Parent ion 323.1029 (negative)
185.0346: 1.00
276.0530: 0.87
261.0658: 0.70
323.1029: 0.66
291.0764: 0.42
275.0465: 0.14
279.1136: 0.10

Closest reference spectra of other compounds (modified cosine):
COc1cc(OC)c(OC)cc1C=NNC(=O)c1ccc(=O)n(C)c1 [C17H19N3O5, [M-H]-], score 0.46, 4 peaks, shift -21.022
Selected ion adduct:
[M-H]-
Possible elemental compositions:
C11H13FN8O3 (+2.2 ppm), C18H16N2O4 (-2.6 ppm), C18H22ClFS (-4.0 ppm), C12H21ClF4O3 (-4.2 ppm); 32 CHNOPSFCl formulas within 5 ppm
So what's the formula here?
C18H16N2O4
Connectivity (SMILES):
COC(=O)c1ncn(-c2ccc(OC)cc2)c1-c1ccccc1O
Instrument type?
Orbitrap ID-X
Which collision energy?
30% (normalized)
